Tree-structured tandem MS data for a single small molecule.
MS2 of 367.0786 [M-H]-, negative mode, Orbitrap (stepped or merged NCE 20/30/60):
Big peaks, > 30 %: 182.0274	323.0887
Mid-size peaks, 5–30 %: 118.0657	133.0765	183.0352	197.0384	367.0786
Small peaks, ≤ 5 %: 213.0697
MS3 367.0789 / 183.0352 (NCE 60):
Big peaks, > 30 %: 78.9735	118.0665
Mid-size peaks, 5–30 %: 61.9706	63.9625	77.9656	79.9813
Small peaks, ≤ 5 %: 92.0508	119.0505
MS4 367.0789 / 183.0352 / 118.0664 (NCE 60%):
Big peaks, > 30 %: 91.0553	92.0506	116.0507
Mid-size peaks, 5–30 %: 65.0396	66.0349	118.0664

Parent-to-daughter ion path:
C16H19N2O4S2-, minus C8H10NO2S gives C8H9NO2S-
What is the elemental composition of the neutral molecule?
C16H20N2O4S2
SMILES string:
Cc1sc(C(=O)O)cc1CN(C)C(C)c1ccc(S(N)(=O)=O)cc1
